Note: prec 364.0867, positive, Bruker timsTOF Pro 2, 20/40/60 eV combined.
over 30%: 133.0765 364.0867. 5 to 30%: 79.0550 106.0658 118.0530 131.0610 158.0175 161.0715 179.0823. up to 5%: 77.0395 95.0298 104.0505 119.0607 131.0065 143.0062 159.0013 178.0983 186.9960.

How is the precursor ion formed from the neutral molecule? [M+H]+
Calculate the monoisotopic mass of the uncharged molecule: 363.0786
Composition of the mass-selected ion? C17H16ClFN3O3+
Assign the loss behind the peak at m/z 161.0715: C8H7ClFNO2
Neutral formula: C17H15ClFN3O3
Elucidated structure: O=C(NC(C(=O)O)c1ccc(Cl)c(F)c1)C1CCc2ncncc2C1
